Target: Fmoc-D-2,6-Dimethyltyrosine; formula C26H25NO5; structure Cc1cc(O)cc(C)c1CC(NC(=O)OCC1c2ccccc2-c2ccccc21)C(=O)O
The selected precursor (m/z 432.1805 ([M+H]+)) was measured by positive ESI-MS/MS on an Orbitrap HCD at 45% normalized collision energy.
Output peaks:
| m/z | rel. int. | ion |
|---|---|---|
| 119.073 | 127 | C8H9N+ |
| 147.080 | 262 | C10H11O+ |
| 151.075 | 341 | C9H11O2+ |
| 164.106 | 98 | C10H14NO+ |
| 178.077 | 88 | C14H10+ |
| 179.085 | 999 | C14H11+ |
| 193.085 | 131 | C11H13O3+ |
